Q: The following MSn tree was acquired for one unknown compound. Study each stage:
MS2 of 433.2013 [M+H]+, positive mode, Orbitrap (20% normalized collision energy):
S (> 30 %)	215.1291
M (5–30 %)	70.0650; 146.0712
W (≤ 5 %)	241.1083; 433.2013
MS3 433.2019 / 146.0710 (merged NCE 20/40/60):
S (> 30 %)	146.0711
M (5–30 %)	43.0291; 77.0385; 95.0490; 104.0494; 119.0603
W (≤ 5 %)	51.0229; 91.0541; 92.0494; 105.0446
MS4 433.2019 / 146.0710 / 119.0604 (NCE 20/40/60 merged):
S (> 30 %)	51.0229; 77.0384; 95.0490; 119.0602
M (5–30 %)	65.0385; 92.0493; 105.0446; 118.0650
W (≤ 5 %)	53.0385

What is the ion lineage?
C20H29N6O3S+, minus C12H21N3O3S gives C8H8N3+, minus CHN gives C7H7N2+
Best-fit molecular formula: C20H28N6O3S. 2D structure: CCS(=O)(=O)N1CCC(NC(=O)N2CCCC2c2nc(-c3ccccc3)n[nH]2)CC1.
